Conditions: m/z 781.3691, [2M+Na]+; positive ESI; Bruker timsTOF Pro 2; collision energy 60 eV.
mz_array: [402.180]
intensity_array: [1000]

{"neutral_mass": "379.1896", "formula": "C22H25N3O3"}
